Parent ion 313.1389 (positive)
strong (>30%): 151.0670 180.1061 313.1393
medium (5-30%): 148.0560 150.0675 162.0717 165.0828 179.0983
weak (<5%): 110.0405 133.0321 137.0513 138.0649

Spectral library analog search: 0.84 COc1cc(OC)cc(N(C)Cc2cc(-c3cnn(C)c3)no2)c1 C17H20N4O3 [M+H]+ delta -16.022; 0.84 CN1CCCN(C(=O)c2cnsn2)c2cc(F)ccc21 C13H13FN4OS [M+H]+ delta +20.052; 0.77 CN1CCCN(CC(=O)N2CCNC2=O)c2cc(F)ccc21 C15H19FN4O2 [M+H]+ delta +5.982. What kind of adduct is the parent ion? [M+H]+. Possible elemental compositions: C15H18F6 (+1.1 ppm), C15H21FN2O2S (+2.7 ppm), C13H25ClO6 (-7.5 ppm), C12H25FN2O2S2 (-8.1 ppm), C13H29O2PS2 (-9.7 ppm); 39 CHNOPSFCl formulas within 10 ppm. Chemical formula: C15H21FN2O2S. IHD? 6. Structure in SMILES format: CN1CCCN(CC2CCS(=O)(=O)C2)c2cc(F)ccc21. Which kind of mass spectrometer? Bruker timsTOF Pro 2. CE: stepped 20/40/60 eV. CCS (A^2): 165.8.
